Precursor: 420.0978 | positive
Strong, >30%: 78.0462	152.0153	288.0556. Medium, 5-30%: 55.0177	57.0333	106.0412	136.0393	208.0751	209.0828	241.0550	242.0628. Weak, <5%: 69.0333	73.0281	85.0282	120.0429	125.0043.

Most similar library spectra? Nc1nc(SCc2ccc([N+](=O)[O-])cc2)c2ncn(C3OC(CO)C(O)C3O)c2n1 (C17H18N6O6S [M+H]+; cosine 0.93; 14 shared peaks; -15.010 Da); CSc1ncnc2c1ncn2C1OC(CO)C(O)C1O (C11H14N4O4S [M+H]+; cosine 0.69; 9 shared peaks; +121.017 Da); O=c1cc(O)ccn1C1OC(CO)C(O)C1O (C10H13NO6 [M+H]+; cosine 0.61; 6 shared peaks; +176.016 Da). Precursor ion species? [M+H]+. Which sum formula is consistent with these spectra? C17H17N5O6S. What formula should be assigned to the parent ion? C17H18N5O6S+. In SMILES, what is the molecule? O=[N+]([O-])c1ccc(CSc2ncnc3c2ncn3C2OC(CO)C(O)C2O)cc1. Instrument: Orbitrap ID-X. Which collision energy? merged NCE 20/30/60.
